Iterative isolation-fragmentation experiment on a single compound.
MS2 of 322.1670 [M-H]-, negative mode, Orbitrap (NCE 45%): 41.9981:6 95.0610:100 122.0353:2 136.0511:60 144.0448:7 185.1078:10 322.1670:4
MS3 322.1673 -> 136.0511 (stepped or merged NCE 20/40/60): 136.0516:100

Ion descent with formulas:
C18H20N5O- -(C12H14N2)-> C6H6N3O-
{"formula": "C18H21N5O", "smiles": "c1ccc(C(=O)Nc2c(C)n[nH]c2C)cc1Cn1nc(C)cc1C"}
